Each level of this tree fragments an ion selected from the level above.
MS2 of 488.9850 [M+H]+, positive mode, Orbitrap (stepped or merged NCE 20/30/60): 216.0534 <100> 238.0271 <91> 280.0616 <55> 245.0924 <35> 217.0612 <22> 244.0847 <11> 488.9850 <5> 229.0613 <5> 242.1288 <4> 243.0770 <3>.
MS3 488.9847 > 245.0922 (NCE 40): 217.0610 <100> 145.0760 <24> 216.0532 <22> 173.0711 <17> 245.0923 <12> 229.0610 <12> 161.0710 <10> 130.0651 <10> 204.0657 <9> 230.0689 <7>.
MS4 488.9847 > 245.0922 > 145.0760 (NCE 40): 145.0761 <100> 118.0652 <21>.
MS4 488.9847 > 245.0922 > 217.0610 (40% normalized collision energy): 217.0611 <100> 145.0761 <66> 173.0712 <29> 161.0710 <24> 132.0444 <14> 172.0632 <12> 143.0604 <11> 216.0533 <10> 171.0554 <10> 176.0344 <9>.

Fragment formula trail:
C19H16Cl3N2O5S+ -(C6H3Cl3O2S)-> C13H13N2O3+ -(C2H4)-> C11H9N2O3+
1. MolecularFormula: C19H15Cl3N2O5S
2. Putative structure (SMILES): O=C(O)c1cc2c(Cl)c(N3CCN(S(=O)(=O)c4c(Cl)cccc4Cl)CC3)ccc2o1
3. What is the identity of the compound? Vonafexor
